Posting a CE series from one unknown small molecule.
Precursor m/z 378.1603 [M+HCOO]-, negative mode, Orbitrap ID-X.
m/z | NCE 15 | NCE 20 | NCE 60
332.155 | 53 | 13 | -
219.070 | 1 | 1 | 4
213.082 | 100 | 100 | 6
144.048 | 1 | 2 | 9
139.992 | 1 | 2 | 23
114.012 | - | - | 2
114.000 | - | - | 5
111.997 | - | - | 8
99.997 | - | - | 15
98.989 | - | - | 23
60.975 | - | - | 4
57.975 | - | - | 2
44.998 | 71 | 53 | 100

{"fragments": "332.155 C16H22N5OS-, 213.082 C8H13N4OS-, 139.992 C4H2N3OS-, 99.997 C2H2N3S-, 98.989 C2HN3S-", "formula": "C16H23N5OS", "smiles": "O=C(CSc1nncn1NCc1ccc(C)cc1)NC(C)(C)C"}
